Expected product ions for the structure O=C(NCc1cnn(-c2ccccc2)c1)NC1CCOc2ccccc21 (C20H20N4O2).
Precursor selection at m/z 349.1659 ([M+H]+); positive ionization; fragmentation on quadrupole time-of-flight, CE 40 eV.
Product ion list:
Peak m/z = 133.065 157.076 200.082 105.070 145.076 130.065 77.038 103.054
relative abundance = 1.00 0.91 0.66 0.64 0.28 0.09 0.05 0.05
ion = [C9H9O+] [C10H9N2+] [C11H10N3O+] [C8H9+] [C9H9N2+] [C9H8N+] [C6H5+] [C8H7+]
CCS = 190.6
